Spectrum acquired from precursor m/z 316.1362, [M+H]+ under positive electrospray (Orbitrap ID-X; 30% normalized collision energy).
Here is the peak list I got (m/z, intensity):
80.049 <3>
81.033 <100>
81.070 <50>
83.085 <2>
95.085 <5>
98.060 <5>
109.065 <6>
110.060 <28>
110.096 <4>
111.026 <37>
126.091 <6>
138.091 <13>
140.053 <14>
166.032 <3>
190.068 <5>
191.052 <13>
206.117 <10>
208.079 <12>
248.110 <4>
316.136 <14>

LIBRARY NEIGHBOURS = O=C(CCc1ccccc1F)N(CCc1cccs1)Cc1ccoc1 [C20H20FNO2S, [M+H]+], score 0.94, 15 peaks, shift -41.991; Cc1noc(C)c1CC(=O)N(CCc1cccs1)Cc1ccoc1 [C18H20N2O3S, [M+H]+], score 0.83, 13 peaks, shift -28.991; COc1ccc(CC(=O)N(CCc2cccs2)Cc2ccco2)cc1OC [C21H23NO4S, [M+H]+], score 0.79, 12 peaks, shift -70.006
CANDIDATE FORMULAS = C10H25N3O4S2 (+0.9 ppm), C18H21NO2S (-1.2 ppm), C10H23ClFN5OS (-2.1 ppm), C11H21N7S2 (-3.4 ppm), C11H18FN7OS (+3.7 ppm); 20 CHNOPSFCl formulas within 5 ppm
FORMULA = C18H21NO2S
PRECURSOR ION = C18H22NO2S+
FRAGMENTS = 208.079 C11H14NOS+, 191.052 C11H11OS+, 140.053 C7H10NS+, 138.091 C8H12NO+, 111.026 C6H7S+, 110.060 C6H8NO+, 81.070 C6H9+, 81.033 C5H5O+
SMILES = O=C(C1CC=CCC1)N(CCc1cccs1)Cc1ccoc1
